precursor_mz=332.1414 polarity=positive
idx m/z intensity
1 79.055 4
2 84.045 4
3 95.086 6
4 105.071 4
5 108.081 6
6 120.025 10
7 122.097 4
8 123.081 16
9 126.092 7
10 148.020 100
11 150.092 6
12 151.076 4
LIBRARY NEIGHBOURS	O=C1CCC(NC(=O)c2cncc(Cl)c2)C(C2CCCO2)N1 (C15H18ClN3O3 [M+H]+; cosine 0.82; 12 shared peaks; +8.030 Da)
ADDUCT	[M+H]+
FORMULA	C17H18FN3O3
FRAGMENTS	148.020 C8H3FNO+; 123.081 C8H11O+; 120.025 C7H3FN+
SMILES	N#Cc1cc(C(=O)NC2CCC(=O)NC2C2CCCO2)ccc1F
INSTRUMENT	Bruker timsTOF Pro 2
COLLISION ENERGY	40 eV
CCS	187.2
